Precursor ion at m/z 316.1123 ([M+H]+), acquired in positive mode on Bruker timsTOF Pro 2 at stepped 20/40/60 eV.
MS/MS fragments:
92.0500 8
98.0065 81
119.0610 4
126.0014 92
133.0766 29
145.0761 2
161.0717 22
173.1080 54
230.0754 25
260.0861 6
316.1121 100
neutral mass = 315.1041
precursor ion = C16H18N3O2S+
fragments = 260.0861 C13H14N3OS+; 230.0754 C12H12N3S+; 173.1080 C11H13N2+; 161.0717 C9H9N2O+; 133.0766 C8H9N2+; 126.0014 C5H4NOS+; 98.0065 C4H4NS+; 92.0500 C6H6N+
formula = C16H17N3O2S
rdbe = 10
groups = amide; lactam; benzene ring; thiazole
smiles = Cc1ncc(C(=O)N2CC(C)C(=O)N(C)c3ccccc32)s1
name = 1,3-dimethyl-5-(2-methyl-1,3-thiazole-5-carbonyl)-2,3,4,5-tetrahydro-1H-1,5-benzodiazepin-2-one
